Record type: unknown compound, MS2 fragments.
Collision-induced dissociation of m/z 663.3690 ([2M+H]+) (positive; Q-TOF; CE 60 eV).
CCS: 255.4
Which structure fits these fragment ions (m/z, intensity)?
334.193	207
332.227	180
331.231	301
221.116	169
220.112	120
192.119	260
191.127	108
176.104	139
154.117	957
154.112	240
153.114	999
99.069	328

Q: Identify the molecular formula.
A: C17H22FN5O
Q: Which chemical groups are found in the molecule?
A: amide; tertiary amine; benzene ring; piperidine; aryl fluoride
Q: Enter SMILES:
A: Cn1cnnc1CNC(=O)C1CCCN(Cc2cccc(F)c2)C1
